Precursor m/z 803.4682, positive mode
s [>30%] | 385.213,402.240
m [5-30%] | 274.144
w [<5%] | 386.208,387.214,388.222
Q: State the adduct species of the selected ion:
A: [2M+H]+
Q: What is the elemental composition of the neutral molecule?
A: C22H31N3O4
Q: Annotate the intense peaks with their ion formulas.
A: 402.240 C22H32N3O4+, 386.208 C21H28N3O4+, 385.213 C22H29N2O4+, 274.144 C16H20NO3+
Q: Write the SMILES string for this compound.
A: CC1CCCC(C)N1C(=O)COc1ccc(C(=O)NC2(CC(N)=O)CCC2)cc1
Q: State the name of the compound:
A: N-[1-(carbamoylmethyl)cyclobutyl]-4-[2-(2,6-dimethylpiperidin-1-yl)-2-oxoethoxy]benzamide
Q: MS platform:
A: Bruker timsTOF Pro 2
Q: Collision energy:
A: 40 eV
Q: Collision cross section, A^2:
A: 290.9
